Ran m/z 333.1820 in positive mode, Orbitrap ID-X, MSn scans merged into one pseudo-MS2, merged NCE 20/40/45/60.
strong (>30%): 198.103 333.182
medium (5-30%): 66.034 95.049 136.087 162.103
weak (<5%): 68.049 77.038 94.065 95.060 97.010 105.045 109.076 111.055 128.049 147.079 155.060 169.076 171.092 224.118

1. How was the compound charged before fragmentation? [M+H]+
2. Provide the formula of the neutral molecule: C19H20N6
3. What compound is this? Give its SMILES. Cc1ccnc(N2CCN(c3ccc(-c4ccccc4)nn3)CC2)n1
